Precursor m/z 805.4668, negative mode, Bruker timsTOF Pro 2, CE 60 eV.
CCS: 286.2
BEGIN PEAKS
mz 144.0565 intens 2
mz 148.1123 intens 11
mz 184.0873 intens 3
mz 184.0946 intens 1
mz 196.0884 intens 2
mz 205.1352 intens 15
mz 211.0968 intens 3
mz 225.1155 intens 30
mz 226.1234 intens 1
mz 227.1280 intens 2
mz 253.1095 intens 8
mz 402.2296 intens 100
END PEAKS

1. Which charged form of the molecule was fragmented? [2M-H]-
2. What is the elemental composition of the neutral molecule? C24H29N5O
3. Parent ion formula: C48H57N10O2-
4. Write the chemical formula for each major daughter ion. 402.2296 C24H28N5O-; 253.1095 C14H13N4O-; 225.1155 C13H13N4-; 205.1352 C12H17N2O-; 148.1123 C10H14N-
5. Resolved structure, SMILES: CCc1cccc(CC)c1NC(=O)CN1CCCC1c1nc(-c2ccccc2)n[nH]1
